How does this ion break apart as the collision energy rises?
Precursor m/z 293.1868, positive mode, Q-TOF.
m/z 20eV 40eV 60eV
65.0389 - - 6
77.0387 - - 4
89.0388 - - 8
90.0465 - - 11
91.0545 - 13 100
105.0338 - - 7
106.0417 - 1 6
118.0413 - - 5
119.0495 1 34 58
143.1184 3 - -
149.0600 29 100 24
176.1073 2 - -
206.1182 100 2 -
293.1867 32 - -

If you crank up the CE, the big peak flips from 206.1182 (C12H16NO2+) to 91.0545 (C7H7+).
Adduct: [M+H]+
Formula: C16H24N2O3
Smiles: CCN(CC(=O)NC(C)C)Cc1cccc(C(=O)OC)c1
